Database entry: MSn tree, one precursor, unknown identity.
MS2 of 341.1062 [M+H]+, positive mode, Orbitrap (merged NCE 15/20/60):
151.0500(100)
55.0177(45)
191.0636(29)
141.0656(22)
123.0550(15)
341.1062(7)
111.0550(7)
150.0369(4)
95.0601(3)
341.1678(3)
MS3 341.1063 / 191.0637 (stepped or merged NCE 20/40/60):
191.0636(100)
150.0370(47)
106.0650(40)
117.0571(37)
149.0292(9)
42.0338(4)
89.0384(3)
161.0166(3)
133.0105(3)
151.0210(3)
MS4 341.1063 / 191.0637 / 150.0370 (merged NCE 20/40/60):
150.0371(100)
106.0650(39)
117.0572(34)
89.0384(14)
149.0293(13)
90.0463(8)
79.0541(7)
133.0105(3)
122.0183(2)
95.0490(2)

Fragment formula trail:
C17H17N4O2S+, minus C7H6N2O2 gives C10H11N2S+, minus C2H3N gives C8H8NS+
Formula: C17H16N4O2S. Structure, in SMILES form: Cc1cc(=O)n(CC(=O)Nc2ccccc2-c2csc(C)n2)cn1.
